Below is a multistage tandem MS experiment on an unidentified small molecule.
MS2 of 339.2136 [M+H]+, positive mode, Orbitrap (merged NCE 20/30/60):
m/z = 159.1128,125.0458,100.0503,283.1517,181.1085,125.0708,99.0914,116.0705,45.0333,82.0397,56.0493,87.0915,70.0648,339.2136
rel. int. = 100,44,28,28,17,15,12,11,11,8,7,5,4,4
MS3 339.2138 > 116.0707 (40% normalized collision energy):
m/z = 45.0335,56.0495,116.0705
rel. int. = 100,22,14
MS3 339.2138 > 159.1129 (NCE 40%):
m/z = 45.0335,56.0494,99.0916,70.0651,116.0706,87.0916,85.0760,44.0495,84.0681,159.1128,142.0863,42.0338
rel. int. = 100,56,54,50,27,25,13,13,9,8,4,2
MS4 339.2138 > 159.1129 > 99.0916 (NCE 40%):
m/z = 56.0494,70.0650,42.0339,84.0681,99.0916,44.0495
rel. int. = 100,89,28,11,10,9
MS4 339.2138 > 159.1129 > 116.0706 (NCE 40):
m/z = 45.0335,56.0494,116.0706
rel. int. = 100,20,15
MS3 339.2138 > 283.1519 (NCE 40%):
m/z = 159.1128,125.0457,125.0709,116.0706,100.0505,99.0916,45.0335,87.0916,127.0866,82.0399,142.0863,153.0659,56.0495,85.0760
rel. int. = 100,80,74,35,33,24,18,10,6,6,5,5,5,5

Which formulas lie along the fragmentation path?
C15H27N6O3+ -(C10H17N5O)-> C5H10NO2+
C15H27N6O3+ -(C8H12N4O)-> C7H15N2O2+ -(C2H4O2)-> C5H11N2+
C15H27N6O3+ -(C8H12N4O)-> C7H15N2O2+ -(C2H5N)-> C5H10NO2+
C15H27N6O3+ -(C4H8)-> C11H19N6O3+
Question: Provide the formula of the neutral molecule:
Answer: C15H26N6O3
Question: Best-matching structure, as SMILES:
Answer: COCC(=O)N1CCN(C(=O)NCc2ncnn2C(C)(C)C)CC1
